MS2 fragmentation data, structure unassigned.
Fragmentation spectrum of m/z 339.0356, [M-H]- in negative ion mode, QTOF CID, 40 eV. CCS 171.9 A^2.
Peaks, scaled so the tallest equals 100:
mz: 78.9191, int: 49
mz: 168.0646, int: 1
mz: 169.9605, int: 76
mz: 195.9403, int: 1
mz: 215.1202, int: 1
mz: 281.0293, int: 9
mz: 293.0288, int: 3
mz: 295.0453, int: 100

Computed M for [M-H]-: 339.0356 + 1.0073 = 340.0429
Allowing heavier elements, C14H17BrN2O3 fits at +1.8 ppm (RDBE 7).
Fragment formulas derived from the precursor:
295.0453 C13H16BrN2O-, loss of carbon dioxide (CO2)
281.0293 C12H14BrN2O-, loss of C2H2O2
169.9605 C6H5BrN-, loss of C8H11NO3
78.9191 Br-, loss of C14H16N2O3; bromide
Compound: 2-{4-[(4-bromophenyl)carbamoyl]piperidin-1-yl}acetic acid. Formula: C14H17BrN2O3. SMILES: O=C(O)CN1CCC(C(=O)Nc2ccc(Br)cc2)CC1.
Similar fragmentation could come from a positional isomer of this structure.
